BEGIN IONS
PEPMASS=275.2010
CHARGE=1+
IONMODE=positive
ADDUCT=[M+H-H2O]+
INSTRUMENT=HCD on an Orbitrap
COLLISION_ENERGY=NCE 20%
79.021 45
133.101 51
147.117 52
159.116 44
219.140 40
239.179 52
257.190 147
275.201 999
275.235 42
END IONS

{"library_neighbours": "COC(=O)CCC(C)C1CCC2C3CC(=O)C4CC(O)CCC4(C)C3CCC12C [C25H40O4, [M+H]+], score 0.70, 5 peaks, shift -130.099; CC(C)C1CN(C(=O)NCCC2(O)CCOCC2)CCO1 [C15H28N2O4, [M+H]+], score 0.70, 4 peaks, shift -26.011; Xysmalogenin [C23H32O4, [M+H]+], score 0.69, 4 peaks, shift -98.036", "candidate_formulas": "C11H28N6OS (-0.8 ppm), C18H28O3 (+1.5 ppm), C16H30F2S (+2.3 ppm), C15H29FO4 (-2.4 ppm), C13H29ClN4O (+4.4 ppm)", "formula": "C18H28O3", "fragments": "257.190 C18H25O+, 159.116 C12H15+, 147.117 C11H15+, 133.101 C10H13+"}
